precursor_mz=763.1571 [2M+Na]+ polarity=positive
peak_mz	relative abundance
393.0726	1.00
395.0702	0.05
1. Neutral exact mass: 370.0833
2. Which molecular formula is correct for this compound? C18H15ClN4O3
3. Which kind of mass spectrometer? Bruker timsTOF Pro 2
4. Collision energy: 40 eV
5. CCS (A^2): 281.8
